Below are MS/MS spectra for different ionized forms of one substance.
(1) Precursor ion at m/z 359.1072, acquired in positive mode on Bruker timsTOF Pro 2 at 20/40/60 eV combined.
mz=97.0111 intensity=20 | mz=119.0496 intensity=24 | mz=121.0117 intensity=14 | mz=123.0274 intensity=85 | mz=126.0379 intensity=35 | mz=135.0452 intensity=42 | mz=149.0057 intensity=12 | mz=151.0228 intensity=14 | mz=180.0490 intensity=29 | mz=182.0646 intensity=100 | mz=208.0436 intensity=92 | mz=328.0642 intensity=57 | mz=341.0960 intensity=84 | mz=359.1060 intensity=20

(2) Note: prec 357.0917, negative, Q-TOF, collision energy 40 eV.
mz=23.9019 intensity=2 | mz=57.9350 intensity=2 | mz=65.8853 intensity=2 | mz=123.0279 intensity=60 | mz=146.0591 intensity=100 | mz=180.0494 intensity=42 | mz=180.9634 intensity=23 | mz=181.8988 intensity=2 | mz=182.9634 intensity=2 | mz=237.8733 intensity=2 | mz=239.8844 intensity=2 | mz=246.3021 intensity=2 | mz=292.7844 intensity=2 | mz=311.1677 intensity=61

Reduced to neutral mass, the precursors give 358.0999 from 359.1072 as [M+H]+, 358.0990 from 357.0917 as [M-H]-.
- Elemental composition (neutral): C18H18N2O4S
- Fragment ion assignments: from the [M-H]- precursor, 180.0494 C9H10NOS-, 123.0279 C7H7S-
- Proposed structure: CN1C(=O)CC(C(=O)NCc2cccc(C(=O)O)c2)C1c1cccs1
